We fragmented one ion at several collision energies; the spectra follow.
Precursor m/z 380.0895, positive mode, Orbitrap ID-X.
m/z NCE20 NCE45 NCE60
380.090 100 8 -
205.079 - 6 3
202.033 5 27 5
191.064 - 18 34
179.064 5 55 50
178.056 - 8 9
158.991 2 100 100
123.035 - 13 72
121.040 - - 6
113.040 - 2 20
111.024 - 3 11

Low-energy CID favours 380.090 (C17H19FN3O2S2+), whereas high-energy CID favours 158.991 (C6H4FO2S+).
Which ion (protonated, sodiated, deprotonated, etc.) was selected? [M+H]+. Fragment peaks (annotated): 202.033 C8H9FNO2S+; 191.064 C10H11N2S+; 179.064 C9H11N2S+; 158.991 C6H4FO2S+. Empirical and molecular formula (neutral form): C17H18FN3O2S2. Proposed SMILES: c1(C)nn(CCNS(=O)(=O)c2ccccc2F)c(C)c1-c1cccs1.
